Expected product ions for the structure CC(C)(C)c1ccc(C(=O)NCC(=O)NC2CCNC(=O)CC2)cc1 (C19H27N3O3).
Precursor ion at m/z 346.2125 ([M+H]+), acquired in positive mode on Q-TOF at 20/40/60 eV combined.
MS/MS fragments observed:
m/z,I(rel),assignment
91.054,0.07,
105.070,0.08,
117.070,0.02,C9H9+
118.078,0.11,C9H10+
129.103,0.06,C6H13N2O+
133.102,0.05,C10H13+
146.073,0.13,
161.097,1.00,C11H13O+
218.118,0.12,C13H16NO2+
328.203,0.42,C19H26N3O2+
346.212,0.06,C19H28N3O3+
CCS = 190.0
